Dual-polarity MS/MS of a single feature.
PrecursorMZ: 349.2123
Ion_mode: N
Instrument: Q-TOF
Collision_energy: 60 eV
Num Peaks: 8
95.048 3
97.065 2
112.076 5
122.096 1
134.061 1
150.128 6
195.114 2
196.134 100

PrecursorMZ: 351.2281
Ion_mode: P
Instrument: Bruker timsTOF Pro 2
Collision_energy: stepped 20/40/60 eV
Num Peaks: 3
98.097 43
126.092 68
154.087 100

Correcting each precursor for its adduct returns 350.2196 from 349.2123 as [M-H]-; 350.2208 from 351.2281 as [M+H]+.
formula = C19H30N2O4
fragments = from the [M+H]+ precursor, 154.087 C8H12NO2+, 126.092 C7H12NO+, 98.097 C6H12N+
name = 4-cyclohexyl-1-[2-(2-oxoazepan-1-yl)acetyl]pyrrolidine-2-carboxylic acid
smiles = O=C(O)C1CC(C2CCCCC2)CN1C(=O)CN1CCCCCC1=O
